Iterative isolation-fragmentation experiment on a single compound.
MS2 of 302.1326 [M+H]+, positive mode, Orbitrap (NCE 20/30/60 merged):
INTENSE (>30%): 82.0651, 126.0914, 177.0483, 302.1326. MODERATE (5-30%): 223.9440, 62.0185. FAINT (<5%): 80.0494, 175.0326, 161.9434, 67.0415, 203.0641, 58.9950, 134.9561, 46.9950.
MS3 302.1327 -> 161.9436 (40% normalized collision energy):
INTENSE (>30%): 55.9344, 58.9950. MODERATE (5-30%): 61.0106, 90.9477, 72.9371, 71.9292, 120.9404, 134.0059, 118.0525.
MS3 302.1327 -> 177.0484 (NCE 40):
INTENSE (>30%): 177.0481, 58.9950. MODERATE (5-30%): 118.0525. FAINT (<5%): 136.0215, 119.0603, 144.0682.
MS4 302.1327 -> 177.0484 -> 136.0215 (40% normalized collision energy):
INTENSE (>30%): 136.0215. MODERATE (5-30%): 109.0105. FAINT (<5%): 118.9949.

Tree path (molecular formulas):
C16H20N3OS+ -(C7H11NO)-> C9H9N2S+ -(C2H3N)-> C7H6NS+
Formula	C16H19N3OS
Smiles	n1ccsc1-c1ccc(NC(=O)CCC2CCNC2)cc1
